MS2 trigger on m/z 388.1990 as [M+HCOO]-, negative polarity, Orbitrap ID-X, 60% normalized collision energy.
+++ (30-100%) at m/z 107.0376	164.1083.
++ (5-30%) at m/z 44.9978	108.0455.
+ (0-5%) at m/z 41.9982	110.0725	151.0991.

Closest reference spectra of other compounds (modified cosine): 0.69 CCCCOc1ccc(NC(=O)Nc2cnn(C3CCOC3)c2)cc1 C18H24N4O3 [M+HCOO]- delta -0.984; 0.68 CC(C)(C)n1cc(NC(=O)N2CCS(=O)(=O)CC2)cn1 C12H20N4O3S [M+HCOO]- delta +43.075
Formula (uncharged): C18H25N5O2
Formula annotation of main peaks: 164.1083 C10H14NO-; 108.0455 C6H6NO-; 107.0376 C6H5NO-
Functional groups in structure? urea, benzene ring
Please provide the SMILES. c1cc(NC(=O)NC2CCc3nc(C)nn3C2)cc(OCC(C)C)c1
